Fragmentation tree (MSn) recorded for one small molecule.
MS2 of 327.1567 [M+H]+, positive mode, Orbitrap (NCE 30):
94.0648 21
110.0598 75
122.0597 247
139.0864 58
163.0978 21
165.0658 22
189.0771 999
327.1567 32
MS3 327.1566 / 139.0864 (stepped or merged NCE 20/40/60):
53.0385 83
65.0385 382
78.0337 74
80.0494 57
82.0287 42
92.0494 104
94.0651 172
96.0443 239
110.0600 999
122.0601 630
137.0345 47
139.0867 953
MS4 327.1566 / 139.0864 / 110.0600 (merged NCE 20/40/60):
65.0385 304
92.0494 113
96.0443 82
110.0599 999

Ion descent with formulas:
C16H19N6O2+, minus C9H8N4O gives C7H11N2O+, minus CH3N gives C6H8NO+
Q: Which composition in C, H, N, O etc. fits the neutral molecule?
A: C16H18N6O2
Q: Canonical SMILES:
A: COc1ncccc1CNC(=O)Nc1cnc2c(c1)c(C)nn2C
